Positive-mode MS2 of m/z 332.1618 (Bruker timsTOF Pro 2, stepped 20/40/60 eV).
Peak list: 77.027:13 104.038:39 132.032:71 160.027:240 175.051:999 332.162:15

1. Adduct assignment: [M+H]+
2. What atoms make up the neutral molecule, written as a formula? C17H21N3O4
3. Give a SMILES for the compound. CCOC(=O)C1CCCN(C(=O)c2cnn3cccc(OC)c23)C1
